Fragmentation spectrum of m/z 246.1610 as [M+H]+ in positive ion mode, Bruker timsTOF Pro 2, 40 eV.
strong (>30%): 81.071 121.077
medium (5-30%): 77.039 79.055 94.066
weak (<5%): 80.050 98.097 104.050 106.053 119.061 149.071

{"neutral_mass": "245.1528", "formula": "C14H19N3O", "smiles": "O=C(NC1CC2CC2C1)C1CCc2cn[nH]c2C1"}
